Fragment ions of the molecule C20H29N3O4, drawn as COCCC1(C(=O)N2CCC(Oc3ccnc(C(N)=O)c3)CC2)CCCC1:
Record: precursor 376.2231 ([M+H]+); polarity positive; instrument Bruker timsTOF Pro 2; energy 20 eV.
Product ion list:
| m/z | I(rel) | label |
| --- | --- | --- |
| 95.086 | 32 | C7H11+ |
| 127.112 | 53 | C8H15O+ |
| 139.050 | 8 | C6H7N2O2+ |
| 153.066 | 2 | C7H9N2O2+ |
| 155.107 | 100 | C9H15O2+ |
| 238.181 | 4 | C14H24NO2+ |
| 293.150 | 2 |  |
| 344.197 | 100 | C19H26N3O3+ |
| 376.225 | 3 | C20H30N3O4+ |
Ion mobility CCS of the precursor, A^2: 187.4
